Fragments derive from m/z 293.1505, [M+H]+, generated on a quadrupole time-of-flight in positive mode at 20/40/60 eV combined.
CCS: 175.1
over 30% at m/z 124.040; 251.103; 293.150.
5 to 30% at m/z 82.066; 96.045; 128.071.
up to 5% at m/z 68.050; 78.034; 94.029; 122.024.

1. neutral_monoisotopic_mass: 292.1423
2. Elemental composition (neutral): C15H20N2O4
3. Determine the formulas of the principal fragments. 251.103 C12H15N2O4+, 128.071 C6H10NO2+, 124.040 C6H6NO2+, 96.045 C5H6NO+, 82.066 C5H8N+
4. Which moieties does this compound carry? carboxylic acid, amide, pyridine, piperidine
5. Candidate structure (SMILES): CC(C)Oc1cncc(C(=O)N2CCC(C(=O)O)CC2)c1
